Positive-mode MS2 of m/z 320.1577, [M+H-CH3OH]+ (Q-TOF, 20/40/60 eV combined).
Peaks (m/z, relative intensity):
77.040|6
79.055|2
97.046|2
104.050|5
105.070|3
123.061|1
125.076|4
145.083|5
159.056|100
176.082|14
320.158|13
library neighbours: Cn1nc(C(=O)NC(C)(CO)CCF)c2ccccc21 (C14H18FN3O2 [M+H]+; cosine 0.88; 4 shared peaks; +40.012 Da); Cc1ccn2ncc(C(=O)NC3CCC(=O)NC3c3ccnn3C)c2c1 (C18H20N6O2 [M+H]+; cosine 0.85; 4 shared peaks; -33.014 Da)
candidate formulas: C18H23F2N3O2 (+2.3 ppm), C16H28F2NO3P (-2.4 ppm), C8H21F4N9O2 (+3.4 ppm), C17H25N3O5 (-7.9 ppm), C16H22F5N3 (+9.3 ppm); 42 CHNOPSFCl formulas within 10 ppm
formula: C18H23F2N3O2
fragments: 176.082 C9H10N3O+; 159.056 C9H7N2O+; 145.083 C8H11F2+; 125.076 C8H10F+
name: N-{[4-(difluoromethyl)-1-methoxycyclohexyl]methyl}-1-methyl-1H-indazole-3-carboxamide
smiles: COC1(CNC(=O)c2nn(C)c3ccccc23)CCC(C(F)F)CC1
